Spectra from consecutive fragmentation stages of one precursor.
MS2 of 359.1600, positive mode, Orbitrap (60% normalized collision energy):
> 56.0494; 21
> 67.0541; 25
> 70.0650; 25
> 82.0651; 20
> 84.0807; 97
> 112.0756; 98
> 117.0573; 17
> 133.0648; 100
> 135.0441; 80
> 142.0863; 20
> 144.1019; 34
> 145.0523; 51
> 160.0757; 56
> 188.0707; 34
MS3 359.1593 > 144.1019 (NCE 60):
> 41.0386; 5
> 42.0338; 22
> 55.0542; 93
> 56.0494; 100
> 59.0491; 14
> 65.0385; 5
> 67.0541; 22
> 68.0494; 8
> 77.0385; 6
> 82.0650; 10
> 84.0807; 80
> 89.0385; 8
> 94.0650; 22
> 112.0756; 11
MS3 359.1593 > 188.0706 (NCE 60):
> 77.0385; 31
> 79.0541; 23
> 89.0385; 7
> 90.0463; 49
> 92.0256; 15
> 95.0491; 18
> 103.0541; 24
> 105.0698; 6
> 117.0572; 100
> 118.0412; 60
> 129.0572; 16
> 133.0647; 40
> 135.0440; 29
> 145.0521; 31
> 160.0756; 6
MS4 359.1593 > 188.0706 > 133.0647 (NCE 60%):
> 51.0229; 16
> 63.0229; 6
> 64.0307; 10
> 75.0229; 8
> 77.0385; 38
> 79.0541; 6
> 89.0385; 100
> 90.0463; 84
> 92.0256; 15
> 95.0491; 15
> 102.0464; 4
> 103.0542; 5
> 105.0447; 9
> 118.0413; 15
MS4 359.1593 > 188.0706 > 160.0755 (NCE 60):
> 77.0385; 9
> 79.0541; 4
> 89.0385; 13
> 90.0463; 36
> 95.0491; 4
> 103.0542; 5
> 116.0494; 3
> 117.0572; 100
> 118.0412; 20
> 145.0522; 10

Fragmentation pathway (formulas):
C19H23N2O5+ -(C12H9NO3)-> C7H14NO2+
C19H23N2O5+ -(C8H13NO3)-> C11H10NO2+ -(C2HNO)-> C9H9O+
C19H23N2O5+ -(C8H13NO3)-> C11H10NO2+ -(CO)-> C10H10NO+
adduct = [M+H]+
formula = C19H22N2O5
smiles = COC(=O)C1CCN(C(=O)Cc2cc(-c3ccc(OC)cc3)on2)CC1
